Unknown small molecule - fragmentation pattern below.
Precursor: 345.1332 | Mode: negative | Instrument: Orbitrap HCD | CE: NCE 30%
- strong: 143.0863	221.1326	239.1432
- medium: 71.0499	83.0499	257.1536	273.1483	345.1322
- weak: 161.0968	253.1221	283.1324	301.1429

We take [M-H]-, so the intact neutral weighs 345.1332 + 1.0073 = 346.1405 Da.
There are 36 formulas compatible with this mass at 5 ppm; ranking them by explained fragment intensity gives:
C13H23N4O5P -0.4 ppm, 100%
C9H20F2N6O6 -2.2 ppm, 100%
C19H22O6 -3.4 ppm, 100%
C10H24FN4O6P -3.7 ppm, 100%
C11H25F2N4O2PS +0.2 ppm, 97%
Equal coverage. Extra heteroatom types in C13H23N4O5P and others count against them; C19H22O6 stands (-3.4 ppm, RDBE 9).
Formulas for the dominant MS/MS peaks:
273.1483 C17H21O3-, loss of C2O3
239.1432 C17H19O-, loss of C2H2O5
221.1326 C17H17-, loss of C2H4O6
143.0863 C11H11-, loss of C8H10O6
71.0499 C4H7O-, loss of C15H14O5
Any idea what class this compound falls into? Prenol lipids / Terpene lactones
Compound: Gibberellic Acid 3-Isolactone. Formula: C19H22O6. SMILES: C=C1CC23CC1(O)CCC2C1=CC2OC(=O)C(C)(C2O)C1C3C(=O)O.
